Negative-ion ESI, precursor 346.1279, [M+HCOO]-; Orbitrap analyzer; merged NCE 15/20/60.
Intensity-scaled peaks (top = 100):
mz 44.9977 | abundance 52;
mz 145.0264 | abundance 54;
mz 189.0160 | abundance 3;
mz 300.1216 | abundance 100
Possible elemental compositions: C7H21Cl2N9 (0.0 ppm), C11H24ClNO6 (+1.6 ppm), C15H18F3NO2 (+2.4 ppm); 16 CHNOPSFCl formulas within 5 ppm
Best-fit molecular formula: C15H18F3NO2
For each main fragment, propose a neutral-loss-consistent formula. 300.1216 C15H17F3NO2-, 145.0264 C7H4F3-
Candidate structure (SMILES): CC1(CNC(=O)c2cccc(C(F)(F)F)c2)CCOCC1
